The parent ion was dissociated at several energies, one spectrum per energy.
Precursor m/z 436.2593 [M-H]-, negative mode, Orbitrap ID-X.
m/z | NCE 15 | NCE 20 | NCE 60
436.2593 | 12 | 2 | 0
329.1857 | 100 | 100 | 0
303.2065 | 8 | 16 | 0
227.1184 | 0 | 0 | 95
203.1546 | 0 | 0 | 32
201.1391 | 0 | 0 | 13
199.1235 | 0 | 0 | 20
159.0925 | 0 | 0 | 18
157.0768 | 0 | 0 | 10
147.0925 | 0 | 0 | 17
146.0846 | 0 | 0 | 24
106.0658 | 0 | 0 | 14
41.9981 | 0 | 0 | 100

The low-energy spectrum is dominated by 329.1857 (C19H25N2O3-), the high-energy spectrum by 41.9981 (CNO-).
FORMULA: C26H35N3O3
SMILES: Cc1ccc(NC(=O)Nc2cc(C3CC3C(=O)O)ccc2N(CC(C)C)CC(C)C)cc1
NAME: IDO-IN-4
